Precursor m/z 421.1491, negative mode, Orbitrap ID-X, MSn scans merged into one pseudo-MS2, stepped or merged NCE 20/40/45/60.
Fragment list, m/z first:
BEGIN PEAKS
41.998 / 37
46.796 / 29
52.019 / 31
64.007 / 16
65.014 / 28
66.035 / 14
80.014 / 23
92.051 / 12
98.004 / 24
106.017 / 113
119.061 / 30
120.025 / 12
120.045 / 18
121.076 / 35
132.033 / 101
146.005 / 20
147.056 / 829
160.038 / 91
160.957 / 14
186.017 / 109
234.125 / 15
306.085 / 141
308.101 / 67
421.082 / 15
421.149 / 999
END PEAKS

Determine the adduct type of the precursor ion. [M-H]-. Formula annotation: C20H21F3N4O3. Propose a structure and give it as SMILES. O=C(Cn1nc(C(=O)N2CCOCC2)cc1C1CC1)Nc1cccc(C(F)(F)F)c1.
